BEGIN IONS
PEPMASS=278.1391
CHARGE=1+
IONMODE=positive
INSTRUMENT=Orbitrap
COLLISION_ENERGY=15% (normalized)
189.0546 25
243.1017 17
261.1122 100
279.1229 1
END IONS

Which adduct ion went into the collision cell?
[M+NH4]+
Formulas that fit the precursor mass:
C7H18ClFN4O3 (+0.5 ppm), C8H16N6O2S (-1.0 ppm), C15H16O4 (+1.6 ppm), C13H18F2OS (+2.4 ppm); 10 CHNOPSFCl formulas within 5 ppm
What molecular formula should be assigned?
C15H16O4
Likely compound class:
Phenylpropanoids and polyketides > Coumarins and derivatives
What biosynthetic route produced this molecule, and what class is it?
Shikimates and Phenylpropanoids; Coumarins
Record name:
Isomeranzin
What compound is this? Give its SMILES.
C(=O)(Cc1c(OC)ccc2ccc(=O)oc12)C(C)C
Which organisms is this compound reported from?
Murraya paniculata, Triphasia trifolia, Murraya exotica, Citrus wilsonii and others
